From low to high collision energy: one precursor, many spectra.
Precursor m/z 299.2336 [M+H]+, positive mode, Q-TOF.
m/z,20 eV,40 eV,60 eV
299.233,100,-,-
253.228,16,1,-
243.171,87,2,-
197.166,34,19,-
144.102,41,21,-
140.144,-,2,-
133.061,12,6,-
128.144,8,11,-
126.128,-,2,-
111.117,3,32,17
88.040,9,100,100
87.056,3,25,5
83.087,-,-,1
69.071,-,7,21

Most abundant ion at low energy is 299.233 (C16H31N2O3+); at high energy it is 88.040 (C3H6NO2+).
Major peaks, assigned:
253.228 C15H29N2O+, 243.171 C12H23N2O3+, 197.166 C11H21N2O+, 144.102 C7H14NO2+, 133.061 C4H9N2O3+, 128.144 C8H18N+, 111.117 C8H15+, 88.040 C3H6NO2+
Formula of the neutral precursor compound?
C16H30N2O3
Best-matching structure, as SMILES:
CCC(C)N(CC(=O)O)CC(=O)NC1CCCC(C)C1C
Proper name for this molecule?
2-[(butan-2-yl)({[(2,3-dimethylcyclohexyl)carbamoyl]methyl})amino]acetic acid
